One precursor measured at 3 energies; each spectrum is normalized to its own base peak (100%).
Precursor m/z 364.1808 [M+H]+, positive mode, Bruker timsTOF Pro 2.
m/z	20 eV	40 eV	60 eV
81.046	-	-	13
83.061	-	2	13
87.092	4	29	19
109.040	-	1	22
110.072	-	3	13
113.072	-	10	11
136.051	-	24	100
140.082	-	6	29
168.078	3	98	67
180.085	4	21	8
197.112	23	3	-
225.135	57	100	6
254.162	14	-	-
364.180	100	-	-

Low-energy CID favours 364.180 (C17H26N5O2S+), whereas high-energy CID favours 136.051 (C6H6N3O+).
Which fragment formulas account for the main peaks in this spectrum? 254.162 C11H20N5O2+; 225.135 C10H17N4O2+; 197.112 C10H17N2S+; 180.085 C10H14NS+; 168.078 C7H10N3O2+; 140.082 C6H10N3O+; 136.051 C6H6N3O+; 113.072 C5H9N2O+
Formula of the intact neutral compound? C17H25N5O2S
Putative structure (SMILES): c1(NC(=O)NCC(C)N2CCc3sccc3C2)cnn(CCOC)c1
